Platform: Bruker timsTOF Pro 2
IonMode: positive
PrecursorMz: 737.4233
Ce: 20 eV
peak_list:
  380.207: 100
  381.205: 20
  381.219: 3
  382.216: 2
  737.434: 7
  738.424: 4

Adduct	[2M+Na]+
Formula	C19H27N5O2
